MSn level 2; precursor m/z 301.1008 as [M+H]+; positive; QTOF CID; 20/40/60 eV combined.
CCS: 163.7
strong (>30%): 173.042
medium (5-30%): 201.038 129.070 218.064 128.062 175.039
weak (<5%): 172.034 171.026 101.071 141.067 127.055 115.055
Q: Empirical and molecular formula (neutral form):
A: C16H16N2O2S
Q: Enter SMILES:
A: C(=O)(CSc1ccc2ccccc2c1)NC(=O)NCC=C
